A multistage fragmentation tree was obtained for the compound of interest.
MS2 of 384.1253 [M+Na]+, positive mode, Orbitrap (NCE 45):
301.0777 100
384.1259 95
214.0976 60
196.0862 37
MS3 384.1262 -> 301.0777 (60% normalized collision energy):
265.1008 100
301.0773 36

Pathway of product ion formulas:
C19H23NNaO4S+ -(C3H8NaO)-> C16H15NO3S+
FORMULA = C19H23NO4S
SMILES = CCOC(=O)c1c(N2C(=O)C3CC(C)=C(C)CC3C2=O)sc(C)c1C
